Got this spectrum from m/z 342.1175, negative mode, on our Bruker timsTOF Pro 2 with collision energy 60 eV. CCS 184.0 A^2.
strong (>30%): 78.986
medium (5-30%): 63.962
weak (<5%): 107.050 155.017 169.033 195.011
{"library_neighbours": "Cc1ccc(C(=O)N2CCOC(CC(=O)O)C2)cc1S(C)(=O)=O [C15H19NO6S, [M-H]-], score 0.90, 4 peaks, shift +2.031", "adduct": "[M-H]-", "neutral_mass": "343.1242", "candidate_formulas": "C19H19ClFN3 (-1.1 ppm), C19H21NO3S (+1.6 ppm), C16H19F2NO5 (+4.8 ppm), C11H17F4N5O3 (-5.8 ppm), C12H22FNO9 (-9.0 ppm); 64 CHNOPSFCl formulas within 10 ppm", "formula": "C19H21NO3S", "fragments": "78.986 CH3O2S-; 63.962 O2S-", "smiles": "Cc1cccc(S(=O)(=O)CC(=O)NC(c2ccccc2)C2CC2)c1"}
